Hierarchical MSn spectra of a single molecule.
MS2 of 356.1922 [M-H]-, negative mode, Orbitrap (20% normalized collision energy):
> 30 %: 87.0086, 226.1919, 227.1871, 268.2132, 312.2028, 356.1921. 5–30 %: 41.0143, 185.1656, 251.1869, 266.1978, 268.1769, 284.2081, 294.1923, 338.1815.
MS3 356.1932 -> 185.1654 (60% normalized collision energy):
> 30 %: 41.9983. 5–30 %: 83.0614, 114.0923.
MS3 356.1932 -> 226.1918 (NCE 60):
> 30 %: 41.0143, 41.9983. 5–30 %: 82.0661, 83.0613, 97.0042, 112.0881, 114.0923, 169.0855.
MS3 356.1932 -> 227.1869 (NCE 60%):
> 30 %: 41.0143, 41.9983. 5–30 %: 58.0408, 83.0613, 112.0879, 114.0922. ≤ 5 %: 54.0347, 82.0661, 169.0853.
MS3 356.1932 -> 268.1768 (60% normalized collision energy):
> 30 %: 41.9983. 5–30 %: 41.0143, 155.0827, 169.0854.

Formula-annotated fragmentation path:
C15H26N5O5- -(C5H5N3O4)-> C10H21N2O-
C15H26N5O5- -(C4H3NO4)-> C11H23N4O-
C15H26N5O5- -(C3H4O3)-> C12H22N5O2-
formula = C15H27N5O5
smiles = C(CCCN=C(N)N)NC(=O)C(CC(C)C)NC(=O)C1OC1C(=O)O
